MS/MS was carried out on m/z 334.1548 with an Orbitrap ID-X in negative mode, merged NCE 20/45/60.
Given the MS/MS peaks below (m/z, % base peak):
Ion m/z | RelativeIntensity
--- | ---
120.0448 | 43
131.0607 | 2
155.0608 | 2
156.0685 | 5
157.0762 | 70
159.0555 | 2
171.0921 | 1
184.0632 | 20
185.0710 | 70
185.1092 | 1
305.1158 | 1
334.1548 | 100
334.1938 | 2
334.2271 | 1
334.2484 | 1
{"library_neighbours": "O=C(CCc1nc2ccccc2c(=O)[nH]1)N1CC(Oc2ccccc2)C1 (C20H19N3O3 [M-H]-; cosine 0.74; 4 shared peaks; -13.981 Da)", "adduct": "[M-H]-", "formula": "C20H21N3O2", "fragments": "185.0710 C11H9N2O-, 184.0632 C11H8N2O-, 157.0762 C10H9N2-, 156.0685 C10H8N2-, 120.0448 C7H6NO-", "groups": "lactam, benzene ring, imidazole", "smiles": "CCOc1ccc(N2CC(c3nc4ccc(C)cc4[nH]3)CC2=O)cc1"}
